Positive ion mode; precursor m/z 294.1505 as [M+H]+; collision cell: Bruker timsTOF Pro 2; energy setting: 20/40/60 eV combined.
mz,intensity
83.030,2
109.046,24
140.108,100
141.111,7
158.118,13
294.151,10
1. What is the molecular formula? C16H20FNO3
2. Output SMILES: O=C(O)CCC1CCCCN1C(=O)Cc1ccc(F)cc1
